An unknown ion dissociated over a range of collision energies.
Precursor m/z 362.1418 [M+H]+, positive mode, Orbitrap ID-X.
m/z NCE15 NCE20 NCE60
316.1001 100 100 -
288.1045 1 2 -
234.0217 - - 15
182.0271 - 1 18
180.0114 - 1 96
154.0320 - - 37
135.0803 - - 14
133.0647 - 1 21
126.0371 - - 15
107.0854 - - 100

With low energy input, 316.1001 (C17H18NO3S+) is the prominent product ion; with high energy input, 107.0854 (C8H11+) is.
Which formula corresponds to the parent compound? C19H23NO4S. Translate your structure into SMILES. Cc1sc(N2C(=O)C3CC(C)=C(C)CC3C2=O)c(C(=O)OCC)c1C.
